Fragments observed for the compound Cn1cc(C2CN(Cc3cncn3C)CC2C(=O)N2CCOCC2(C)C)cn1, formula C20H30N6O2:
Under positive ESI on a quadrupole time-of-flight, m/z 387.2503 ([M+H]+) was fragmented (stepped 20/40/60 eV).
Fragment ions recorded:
83.061 2
95.061 100
97.076 5
162.103 4
305.198 8
387.251 42
